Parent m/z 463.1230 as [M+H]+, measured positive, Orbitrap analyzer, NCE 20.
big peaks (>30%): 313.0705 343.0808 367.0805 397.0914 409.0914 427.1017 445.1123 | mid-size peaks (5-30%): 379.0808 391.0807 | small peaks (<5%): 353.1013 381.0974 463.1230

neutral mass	462.1162
formula	C22H22O11
rdbe	12
groups	phenol, alcohol, methoxy, benzene ring
smiles	COc1cc2oc(-c3ccc(O)c(O)c3)cc(=O)c2c(O)c1C1OC(CO)C(O)C(O)C1O
name	Swertiajaponin
reported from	Swertia japonica, Swertia leducii, Knautia montana, Cephalaria leucantha and others
